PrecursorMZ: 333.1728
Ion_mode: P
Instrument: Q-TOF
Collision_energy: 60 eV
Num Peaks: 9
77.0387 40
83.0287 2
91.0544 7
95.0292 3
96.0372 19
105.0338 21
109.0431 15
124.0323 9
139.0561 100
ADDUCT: [M+H]+
FORMULA: C17H21FN4O2
SMILES: COc1ccc(CN2CCN(C(=O)c3cnn(C)c3)CC2)cc1F
